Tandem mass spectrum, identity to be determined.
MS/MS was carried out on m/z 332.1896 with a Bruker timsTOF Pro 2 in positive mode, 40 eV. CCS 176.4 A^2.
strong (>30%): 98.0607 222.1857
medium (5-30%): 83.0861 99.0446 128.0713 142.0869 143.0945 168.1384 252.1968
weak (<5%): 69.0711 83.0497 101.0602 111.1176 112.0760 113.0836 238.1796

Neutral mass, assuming [M+H]+: 332.1896 - 1.0073 = 331.1823 Da.
Candidate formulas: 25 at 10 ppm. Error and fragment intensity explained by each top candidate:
C14H23F2N5O2 +1.0 ppm, 100%
C16H29NO4S +1.8 ppm, 100%
C16H26FNO5 +8.5 ppm, 100%
C13H25N5O5 -9.8 ppm, 100%
C12H25N7O2S +9.9 ppm, 100%
Fragment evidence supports C16H29NO4S and C13H25N5O5 equally; accepted formula C16H29NO4S at +1.8 ppm with RDBE 3.
Product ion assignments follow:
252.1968 C15H26NO2+, loss of CH4O2S
222.1857 C14H24NO+, loss of C2H6O3S
168.1384 C10H18NO+, loss of C6H12O3S
143.0945 C7H13NO2+, loss of C9H17O2S
142.0869 C7H12NO2+, loss of C9H18O2S
128.0713 C6H10NO2+, loss of C10H20O2S
98.0607 C5H8NO+, loss of C11H22O3S
83.0861 C6H11+, loss of C10H19NO4S
Candidate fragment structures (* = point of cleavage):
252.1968 *C1(C(=O)NCC2(C)CCCCCC2)CCOCC1
168.1384 *C(=O)NCC1(C)CCCCCC1
143.0945 *CNC(=O)C1(*)CCOCC1
142.0869 *CNC(=O)C1(*)CCOCC1
Hit: 4-methanesulfonyl-N-[(1-methylcycloheptyl)methyl]oxane-4-carboxamide, C16H29NO4S, CC1(CNC(=O)C2(S(C)(=O)=O)CCOCC2)CCCCCC1
